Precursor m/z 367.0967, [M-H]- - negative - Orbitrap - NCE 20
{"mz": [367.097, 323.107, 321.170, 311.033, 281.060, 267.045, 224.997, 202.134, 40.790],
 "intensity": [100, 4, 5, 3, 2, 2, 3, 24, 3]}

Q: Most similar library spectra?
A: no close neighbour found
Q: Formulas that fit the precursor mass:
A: C16H20N2O6S (-0.6 ppm), C12H22ClF4N2O2P (-1.0 ppm), C18H25O2PS2 (+1.7 ppm), C11H23F2O9P (-2.2 ppm); 68 CHNOPSFCl formulas within 5 ppm
Q: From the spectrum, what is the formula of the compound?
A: C16H20N2O6S
Q: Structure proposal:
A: [nH]1c(=O)n(C(C)(C)C(=O)OC(C)(C)C)c(=O)c2c(C)c(C(=O)O)sc12
